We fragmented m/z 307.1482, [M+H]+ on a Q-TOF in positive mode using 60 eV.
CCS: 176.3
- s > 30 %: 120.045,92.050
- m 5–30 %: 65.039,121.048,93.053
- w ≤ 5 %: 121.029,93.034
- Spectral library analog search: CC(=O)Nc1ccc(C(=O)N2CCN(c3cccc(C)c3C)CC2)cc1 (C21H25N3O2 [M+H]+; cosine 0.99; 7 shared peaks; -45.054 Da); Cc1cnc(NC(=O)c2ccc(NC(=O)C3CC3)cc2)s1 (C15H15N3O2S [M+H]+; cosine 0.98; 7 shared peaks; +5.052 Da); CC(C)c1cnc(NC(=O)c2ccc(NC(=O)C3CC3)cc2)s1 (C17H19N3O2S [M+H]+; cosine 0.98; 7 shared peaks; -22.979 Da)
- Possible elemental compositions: C24H18 (+0.2 ppm), C16H22N2O2S (+2.4 ppm), C8H19ClN10O (-7.4 ppm), C9H22F3N4O2P (-7.6 ppm), C8H21ClF2N6O2 (+8.7 ppm); 32 CHNOPSFCl formulas within 10 ppm
- What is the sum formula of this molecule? C16H22N2O2S
- Fragmentation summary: 120.045 C7H6NO+, 92.050 C6H6N+, 65.039 C5H5+
- Best-matching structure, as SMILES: CSC1CCCCC1NC(=O)c1ccc(NC(C)=O)cc1
- Library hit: 4-acetamido-N-[2-(methylsulfanyl)cyclohexyl]benzamide
